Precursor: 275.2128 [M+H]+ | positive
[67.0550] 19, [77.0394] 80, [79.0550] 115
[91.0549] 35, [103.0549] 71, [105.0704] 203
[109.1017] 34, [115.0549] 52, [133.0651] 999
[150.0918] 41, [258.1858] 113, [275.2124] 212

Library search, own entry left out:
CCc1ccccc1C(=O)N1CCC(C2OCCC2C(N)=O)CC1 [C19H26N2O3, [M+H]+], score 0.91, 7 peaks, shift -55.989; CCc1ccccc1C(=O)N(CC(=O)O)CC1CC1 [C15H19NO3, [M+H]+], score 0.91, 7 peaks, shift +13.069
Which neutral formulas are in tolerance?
C15H31O2P (-2.3 ppm), C17H26N2O (+3.7 ppm), C14H30N2OS (-8.6 ppm), C10H23FN8 (+9.3 ppm); 6 CHNOPSFCl formulas within 10 ppm
Formula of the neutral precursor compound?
C17H26N2O
Annotate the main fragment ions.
258.1858 C17H24NO+; 150.0918 C9H12NO+; 133.0651 C9H9O+; 115.0549 C9H7+; 105.0704 C8H9+; 103.0549 C8H7+; 79.0550 C6H7+; 77.0394 C6H5+
What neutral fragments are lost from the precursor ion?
H3N (ammonia) to 258.1858
Do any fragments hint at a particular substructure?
91.0549 = benzyl/tropylium; 77.0394 = phenyl
Sum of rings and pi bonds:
6
Q: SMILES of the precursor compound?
CCc1ccccc1C(=O)NCC1CCC(CN)CC1
Instrument:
Bruker timsTOF Pro 2
Collision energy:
stepped 20/40/60 eV
CCS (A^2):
173.8
